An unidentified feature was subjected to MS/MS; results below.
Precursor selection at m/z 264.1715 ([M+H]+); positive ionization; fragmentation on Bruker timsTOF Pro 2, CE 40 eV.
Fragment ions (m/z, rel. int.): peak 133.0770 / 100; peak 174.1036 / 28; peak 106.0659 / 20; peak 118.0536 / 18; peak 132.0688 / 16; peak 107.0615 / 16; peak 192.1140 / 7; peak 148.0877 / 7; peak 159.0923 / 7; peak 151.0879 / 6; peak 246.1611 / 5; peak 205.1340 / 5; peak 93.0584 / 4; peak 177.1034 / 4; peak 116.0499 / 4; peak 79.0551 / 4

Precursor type [M+H]+; M(neutral) = 264.1715 - 1.0073 = 263.1642 Da.
A 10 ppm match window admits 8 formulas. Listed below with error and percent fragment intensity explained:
C11H22FN3O3 -1.1 ppm, 4%
C12H26NO3P -3.1 ppm, 6%
C14H21N3O2 +3.2 ppm, 100%
C9H22ClN7 +6.5 ppm, 9%
C7H18FN9O +9.1 ppm, 86%
The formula C14H21N3O2 best accounts for the observed fragments, at +3.2 ppm and RDBE 6.
Annotated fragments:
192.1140 C10H14N3O+, loss of C4H8O
174.1036 C10H12N3+, loss of C4H10O2
148.0877 C8H10N3+, loss of C6H12O2
133.0770 C8H9N2+, loss of C6H13NO2
132.0688 C8H8N2+, loss of C6H14NO2
118.0536 C7H6N2+, loss of C7H16NO2
107.0615 C6H7N2+, loss of C8H15NO2
These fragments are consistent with 4-[(3-ethoxycyclobutyl)(methyl)amino]-N-methylpyridine-2-carboxamide, C14H21N3O2 (N(C)C(=O)c1cc(N(C)C2CC(OCC)C2)ccn1).
